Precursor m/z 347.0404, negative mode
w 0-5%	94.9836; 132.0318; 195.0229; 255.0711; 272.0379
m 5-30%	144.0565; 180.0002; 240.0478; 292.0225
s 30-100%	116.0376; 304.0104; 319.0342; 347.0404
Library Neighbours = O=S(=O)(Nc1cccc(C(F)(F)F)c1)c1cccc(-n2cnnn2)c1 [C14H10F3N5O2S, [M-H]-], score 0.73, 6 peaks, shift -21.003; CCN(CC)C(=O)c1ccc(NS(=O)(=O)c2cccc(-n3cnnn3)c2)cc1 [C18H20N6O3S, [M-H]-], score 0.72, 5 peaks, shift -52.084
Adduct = [M-H]-
Formula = C13H12N6O2S2
Smiles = N(c1ccc(SC)nc1)S(=O)(=O)c1cccc(-n2cnnn2)c1
Instrument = Bruker timsTOF Pro 2
Collision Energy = 20 eV
Ccs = 177.4
